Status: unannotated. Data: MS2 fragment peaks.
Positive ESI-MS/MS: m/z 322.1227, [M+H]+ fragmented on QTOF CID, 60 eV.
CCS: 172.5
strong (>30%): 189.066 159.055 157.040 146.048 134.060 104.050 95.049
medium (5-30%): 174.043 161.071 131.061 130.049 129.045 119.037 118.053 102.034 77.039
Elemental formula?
C15H19N3O3S
Resolved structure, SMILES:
c1nc2c(CN3CCSCC3CO)cccn2c1C(=O)OC
